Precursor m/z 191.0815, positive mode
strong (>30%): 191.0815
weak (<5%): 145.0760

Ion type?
[M+H]+
So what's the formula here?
C10H10N2O2
Precursor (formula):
C10H11N2O2+
Enter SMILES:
Cc1ccc2c(c1)ncn2CC(=O)O
What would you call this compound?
2-(5-methyl-1H-1,3-benzodiazol-1-yl)acetic acid
MS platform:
Orbitrap ID-X
Energy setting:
NCE 20
